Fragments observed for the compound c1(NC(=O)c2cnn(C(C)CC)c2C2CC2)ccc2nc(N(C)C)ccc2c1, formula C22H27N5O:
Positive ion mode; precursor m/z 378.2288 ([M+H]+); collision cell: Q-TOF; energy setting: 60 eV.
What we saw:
145.077:999 | 173.096:913 | 135.056:656 | 214.098:621 | 172.088:446 | 171.056:429 | 107.061:380 | 188.119:291
Ion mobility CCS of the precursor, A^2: 207.2
